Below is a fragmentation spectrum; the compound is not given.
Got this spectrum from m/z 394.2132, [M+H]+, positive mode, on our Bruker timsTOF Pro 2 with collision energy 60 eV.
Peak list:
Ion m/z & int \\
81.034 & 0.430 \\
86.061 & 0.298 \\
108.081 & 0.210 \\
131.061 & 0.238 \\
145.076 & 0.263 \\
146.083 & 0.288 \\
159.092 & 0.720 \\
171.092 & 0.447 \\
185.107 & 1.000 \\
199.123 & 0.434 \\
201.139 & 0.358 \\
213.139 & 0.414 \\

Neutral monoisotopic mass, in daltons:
393.2052
Ion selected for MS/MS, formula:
C23H28N3O3+
Q: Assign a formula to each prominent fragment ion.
199.123 C13H15N2+, 185.107 C12H13N2+, 171.092 C11H11N2+, 159.092 C10H11N2+, 81.034 C5H5O+
Fragment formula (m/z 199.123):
C13H15N2+
Fragment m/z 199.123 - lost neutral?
C10H13NO3
Based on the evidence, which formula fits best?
C23H27N3O3
How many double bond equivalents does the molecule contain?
12
Functional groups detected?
amide; benzene ring; morpholine; furan; imidazole
Predicted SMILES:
O=C(Cn1c(C2CCCCC2)nc2ccccc21)N1CCOCC1c1ccco1
Which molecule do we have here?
2-(2-cyclohexyl-1H-1,3-benzodiazol-1-yl)-1-[3-(furan-2-yl)morpholin-4-yl]ethan-1-one
